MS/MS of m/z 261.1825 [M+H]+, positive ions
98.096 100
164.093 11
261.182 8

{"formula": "C13H20N6", "groups": "secondary amine, piperidine, pyrazole, pyrimidine", "smiles": "CN(CC1CCNCC1)c1ncnc2c1cnn2C", "instrument": "Orbitrap ID-X", "collision_energy": "NCE 30"}
